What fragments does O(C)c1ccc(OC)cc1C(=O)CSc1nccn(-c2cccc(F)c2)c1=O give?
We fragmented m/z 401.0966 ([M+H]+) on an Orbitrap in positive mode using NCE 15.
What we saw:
30-100%:
165.055 [C9H9O3+]
5-30%:
58.065, 266.118, 401.096 [C20H18FN2O4S+]
0-5%:
263.029 [C12H8FN2O2S+]
